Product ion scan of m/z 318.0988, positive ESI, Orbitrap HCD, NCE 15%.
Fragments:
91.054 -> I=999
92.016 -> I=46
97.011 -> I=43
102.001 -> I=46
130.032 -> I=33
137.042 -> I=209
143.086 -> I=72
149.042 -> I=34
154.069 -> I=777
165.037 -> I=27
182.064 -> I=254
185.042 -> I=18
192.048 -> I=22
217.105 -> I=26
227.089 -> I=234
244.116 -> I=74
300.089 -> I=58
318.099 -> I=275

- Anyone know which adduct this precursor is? [M+H]+
- Assigned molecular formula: C17H19NOS2
- Present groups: amide, thioether, benzene ring, thiophene
- In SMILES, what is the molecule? O=C(CSCc1ccccc1)NCC1(c2ccsc2)CC1
- Can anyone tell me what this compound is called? 2-(benzylsulfanyl)-N-{[1-(thiophen-3-yl)cyclopropyl]methyl}acetamide
